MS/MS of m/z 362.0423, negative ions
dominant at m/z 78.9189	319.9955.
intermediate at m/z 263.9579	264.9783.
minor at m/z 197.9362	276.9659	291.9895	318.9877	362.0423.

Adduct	[M-H]-
Neutral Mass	363.0495
Formula	C15H15BrFN5
Neutral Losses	C3H6 (propene) to 319.9955
Smiles	Cc1nc(-c2cnc(-c3ccc(Br)cc3F)[nH]2)n(C(C)C)n1
Instrument	Orbitrap ID-X
Collision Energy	60% (normalized)
